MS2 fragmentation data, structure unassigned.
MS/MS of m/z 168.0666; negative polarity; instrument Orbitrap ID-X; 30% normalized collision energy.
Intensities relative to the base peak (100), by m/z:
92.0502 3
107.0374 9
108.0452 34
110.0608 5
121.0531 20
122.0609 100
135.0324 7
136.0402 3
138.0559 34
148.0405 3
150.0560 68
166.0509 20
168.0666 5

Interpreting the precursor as [M-H]- gives M = 168.0666 + 1.0073, i.e. 169.0739 Da.
Considering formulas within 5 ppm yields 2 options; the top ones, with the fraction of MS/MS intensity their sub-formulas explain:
C8H11NO3 -0.1 ppm, 99%
C6H13F2NS +1.2 ppm, 7%
A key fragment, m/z 122.0609, matches C7H8NO- derived from C8H11NO3 and has no counterpart in C6H13F2NS.
Preferred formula C8H11NO3 -- -0.1 ppm, RDBE 4, strongest fragment support.
Formulas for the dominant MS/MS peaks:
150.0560 C8H8NO2-, loss of water (H2O)
138.0559 C7H8NO2-, loss of formaldehyde (CH2O)
135.0324 C7H5NO2-, loss of CH5O
122.0609 C7H8NO-, loss of CH2O2
121.0531 C7H7NO-, loss of CH3O2
108.0452 C6H6NO-, loss of C2H4O2
107.0374 C6H5NO-, loss of C2H5O2
Cleaved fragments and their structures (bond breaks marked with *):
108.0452 *c1cnc(C)c(O)c1*
107.0374 *c1cnc(C)c(O)c1*
Identified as pyridoxine (C8H11NO3); SMILES: Cc1ncc(CO)c(CO)c1O
What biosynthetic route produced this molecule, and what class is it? Alkaloids > Nicotinic acid alkaloids
